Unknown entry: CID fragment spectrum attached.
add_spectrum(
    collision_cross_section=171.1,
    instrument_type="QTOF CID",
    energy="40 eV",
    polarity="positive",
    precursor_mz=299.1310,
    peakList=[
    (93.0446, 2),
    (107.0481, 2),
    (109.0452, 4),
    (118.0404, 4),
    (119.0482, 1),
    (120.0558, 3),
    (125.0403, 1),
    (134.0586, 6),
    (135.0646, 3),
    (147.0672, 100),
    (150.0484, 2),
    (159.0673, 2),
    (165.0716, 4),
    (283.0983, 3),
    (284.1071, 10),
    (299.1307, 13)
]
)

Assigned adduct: [M+H]+. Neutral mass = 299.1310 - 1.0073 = 298.1237 Da.
Formula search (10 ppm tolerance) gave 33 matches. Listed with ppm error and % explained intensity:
C13H16F2N4O2 -1.4 ppm, 98%
C16H15FN4O +2.5 ppm, 98%
C16H18N4S -5.0 ppm, 94%
C9H12F2N10 +7.6 ppm, 96%
Although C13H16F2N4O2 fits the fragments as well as C16H15FN4O does, the formula is C16H15FN4O (+2.5 ppm, RDBE 11).
MS2 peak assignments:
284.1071 C15H13FN4O+, loss of a methyl radical (CH3)
283.0983 C15H12FN4O+, loss of CH4
165.0716 C10H10FO+, loss of C6H6N4
134.0586 C8H8NO+, loss of C8H8FN3
120.0558 C6H6N3+, loss of C10H10FNO
118.0404 C6H4N3+, loss of C10H12FNO
109.0452 C7H6F+, loss of C9H10N4O; fluorobenzyl
Proposed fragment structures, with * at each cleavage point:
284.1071 *Oc1cc2c(cc1F)CN(c1ncnc3[nH]ccc13)CC2
283.0983 *Oc1cc2c(cc1F)CN(c1ncnc3[nH]ccc13)CC2
165.0716 *CCc1cc(OC)c(F)cc1C*
120.0558 *c1ncnc2[nH]ccc12
Our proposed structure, COc1cc2c(cc1F)CN(c1ncnc3[nH]ccc13)CC2, matches the formula C16H15FN4O.
